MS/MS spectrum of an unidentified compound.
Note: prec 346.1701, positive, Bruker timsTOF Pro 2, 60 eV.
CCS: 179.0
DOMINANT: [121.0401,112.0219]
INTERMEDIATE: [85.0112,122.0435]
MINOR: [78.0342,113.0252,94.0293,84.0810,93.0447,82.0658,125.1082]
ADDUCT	[M+H]+
NEUTRAL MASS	345.1623
PRECURSOR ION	C17H24N5OS+
FRAGMENTS	121.0401 C6H5N2O+, 112.0219 C5H6NS+, 94.0293 C5H4NO+, 84.0810 C5H10N+, 78.0342 C5H4N+
FORMULA	C17H23N5OS
RDBE	9
GROUPS	tertiary amine; urea; pyridine; pyrrolidine; thiazole
SMILES	Cc1ncsc1CN(C)CC1CCN(C(=O)Nc2cccnc2)C1
